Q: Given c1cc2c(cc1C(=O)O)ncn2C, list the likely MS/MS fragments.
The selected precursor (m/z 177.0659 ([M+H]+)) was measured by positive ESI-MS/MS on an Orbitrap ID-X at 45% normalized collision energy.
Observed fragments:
strong (>30%): 177.0659 [C9H9N2O2+] 133.0758 [C8H9N2+] 131.0601 [C8H7N2+] 92.0492
medium (5-30%): 132.0680 [C8H8N2+] 86.0032 65.0383
